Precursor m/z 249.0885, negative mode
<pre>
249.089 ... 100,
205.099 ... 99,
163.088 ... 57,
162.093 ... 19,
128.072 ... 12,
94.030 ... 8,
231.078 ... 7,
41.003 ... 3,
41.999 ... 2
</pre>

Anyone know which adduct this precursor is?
[M-H]-
Chemical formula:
C12H14N2O4
Which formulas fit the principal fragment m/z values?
231.078 C12H11N2O3-; 205.099 C11H13N2O2-; 163.088 C9H11N2O-; 128.072 C6H10NO2-; 94.030 C5H4NO-
Functional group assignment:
carboxylic acid, amide, pyridine, piperidine
Putative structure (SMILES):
O=C(O)C1CCCCN1C(=O)c1ccc(=O)[nH]c1
Instrument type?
Orbitrap ID-X
Which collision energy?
NCE 20%
